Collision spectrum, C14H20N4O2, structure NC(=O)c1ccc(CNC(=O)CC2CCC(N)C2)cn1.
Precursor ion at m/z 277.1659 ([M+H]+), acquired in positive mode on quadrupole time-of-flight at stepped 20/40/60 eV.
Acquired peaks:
MID (5–30 %)	80.050, 81.070, 92.050, 135.056, 152.082, 215.119, 243.113
HIGH (> 30 %)	107.061, 260.140, 277.166
CCS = 157.8
